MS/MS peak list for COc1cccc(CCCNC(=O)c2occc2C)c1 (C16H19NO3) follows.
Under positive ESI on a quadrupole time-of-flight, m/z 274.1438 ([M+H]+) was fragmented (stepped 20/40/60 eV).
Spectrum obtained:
mz,intensity,formula
109.0291,100,C6H5O2+
274.1446,11,C16H20NO3+
121.0655,9,C8H9O+
91.0549,6,C7H7+
192.1027,5,C11H14NO2+
174.0920,2,C11H12NO+
81.0345,2,C5H5O+
Collision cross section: 157.8
